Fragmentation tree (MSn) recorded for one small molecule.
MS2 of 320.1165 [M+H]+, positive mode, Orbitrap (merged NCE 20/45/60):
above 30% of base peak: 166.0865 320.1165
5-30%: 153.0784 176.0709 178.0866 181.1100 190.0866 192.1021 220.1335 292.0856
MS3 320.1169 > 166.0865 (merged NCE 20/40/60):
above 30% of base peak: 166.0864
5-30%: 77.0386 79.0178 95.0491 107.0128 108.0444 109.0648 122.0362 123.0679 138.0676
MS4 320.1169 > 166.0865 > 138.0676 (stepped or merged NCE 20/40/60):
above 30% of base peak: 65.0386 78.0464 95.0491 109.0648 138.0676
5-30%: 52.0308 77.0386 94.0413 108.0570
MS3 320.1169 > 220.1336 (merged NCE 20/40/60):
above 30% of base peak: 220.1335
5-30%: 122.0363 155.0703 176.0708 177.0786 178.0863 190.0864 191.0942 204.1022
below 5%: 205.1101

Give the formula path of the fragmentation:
C13H22NO6S+ -(C4H10O4S)-> C9H12NO2+ -(CH2N)-> C8H10O2+
C13H22NO6S+ -(H4O4S)-> C13H18NO2+
What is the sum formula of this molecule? C13H21NO6S. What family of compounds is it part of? Benzene and substituted derivatives / Methoxybenzenes. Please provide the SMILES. CCN(CC(O)CS(=O)(=O)O)c1cc(OC)cc(OC)c1. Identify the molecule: DAOS.
